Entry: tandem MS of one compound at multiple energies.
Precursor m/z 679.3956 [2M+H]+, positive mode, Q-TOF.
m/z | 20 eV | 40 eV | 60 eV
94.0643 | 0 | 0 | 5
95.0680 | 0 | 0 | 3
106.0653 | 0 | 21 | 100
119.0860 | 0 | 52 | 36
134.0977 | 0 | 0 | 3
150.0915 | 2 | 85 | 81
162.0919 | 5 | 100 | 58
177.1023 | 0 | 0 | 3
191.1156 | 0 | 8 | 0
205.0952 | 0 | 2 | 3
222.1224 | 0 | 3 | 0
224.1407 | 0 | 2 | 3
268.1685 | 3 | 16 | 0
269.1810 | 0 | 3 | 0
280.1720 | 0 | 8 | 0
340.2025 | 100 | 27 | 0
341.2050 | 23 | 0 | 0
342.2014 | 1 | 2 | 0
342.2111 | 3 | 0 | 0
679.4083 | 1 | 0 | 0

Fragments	340.2025 C20H26N3O2+, 162.0919 C10H12NO+, 150.0915 C9H12NO+, 119.0860 C9H11+
Formula	C20H25N3O2
Smiles	c1cc(CC)ccc1CNC(=O)NCc1ccc(C(=O)NCC)cc1
